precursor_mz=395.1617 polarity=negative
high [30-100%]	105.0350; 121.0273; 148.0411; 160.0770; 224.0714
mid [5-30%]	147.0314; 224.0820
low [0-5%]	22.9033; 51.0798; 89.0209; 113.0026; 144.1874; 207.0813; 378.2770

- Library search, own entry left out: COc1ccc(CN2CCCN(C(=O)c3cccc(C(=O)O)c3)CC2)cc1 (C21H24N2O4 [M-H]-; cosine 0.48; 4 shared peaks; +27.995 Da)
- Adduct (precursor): [M+HCOO]-
- What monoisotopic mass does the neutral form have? 350.1630
- Candidate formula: C21H22N2O3
- Which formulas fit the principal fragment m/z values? 224.0714 C14H10NO2-, 160.0770 C10H10NO-, 148.0411 C8H6NO2-, 105.0350 C7H5O-
- Annotated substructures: amide, benzene ring
- Structure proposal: Cc1ccc2c(c1)N(C(=O)c1cccc(C(=O)NC3CC3)c1)CC(C)O2
- Instrument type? Bruker timsTOF Pro 2
- CE: 60 eV
- CCS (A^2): 197.6
